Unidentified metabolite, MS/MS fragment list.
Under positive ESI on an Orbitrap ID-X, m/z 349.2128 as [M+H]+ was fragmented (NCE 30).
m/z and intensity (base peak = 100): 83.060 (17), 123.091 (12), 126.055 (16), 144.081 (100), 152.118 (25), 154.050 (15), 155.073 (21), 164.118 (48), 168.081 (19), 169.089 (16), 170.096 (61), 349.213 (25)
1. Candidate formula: C20H24N6
2. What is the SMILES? Cn1ccnc1C1CCN(Cc2nnn(-c3ccccc3)c2C2CC2)C1
